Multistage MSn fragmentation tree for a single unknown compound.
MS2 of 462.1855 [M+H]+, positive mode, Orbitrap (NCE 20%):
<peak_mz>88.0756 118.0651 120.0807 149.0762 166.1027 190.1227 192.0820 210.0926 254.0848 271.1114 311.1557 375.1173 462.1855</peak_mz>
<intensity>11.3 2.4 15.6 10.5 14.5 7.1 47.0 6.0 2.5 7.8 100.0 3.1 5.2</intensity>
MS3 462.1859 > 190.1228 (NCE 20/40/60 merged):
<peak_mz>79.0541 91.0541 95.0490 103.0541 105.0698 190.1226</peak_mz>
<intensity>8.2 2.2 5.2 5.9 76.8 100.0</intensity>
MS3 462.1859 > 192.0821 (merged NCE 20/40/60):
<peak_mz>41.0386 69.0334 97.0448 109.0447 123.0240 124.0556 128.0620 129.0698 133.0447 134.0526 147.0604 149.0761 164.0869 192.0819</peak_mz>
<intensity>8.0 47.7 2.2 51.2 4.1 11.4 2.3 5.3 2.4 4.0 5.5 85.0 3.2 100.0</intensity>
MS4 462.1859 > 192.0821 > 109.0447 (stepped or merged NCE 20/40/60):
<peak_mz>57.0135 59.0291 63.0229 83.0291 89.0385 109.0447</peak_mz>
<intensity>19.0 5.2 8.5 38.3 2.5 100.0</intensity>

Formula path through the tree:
C23H29FN3O4S+ -(C12H18N2O3S)-> C11H11FNO+ -(C4H5NO)-> C7H6F+
Q: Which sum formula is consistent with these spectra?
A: C23H28FN3O4S
Q: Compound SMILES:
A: O=C(NCc1ccccc1CS(=O)(=O)N1CCOCC1)N1CCCC1c1ccc(F)cc1
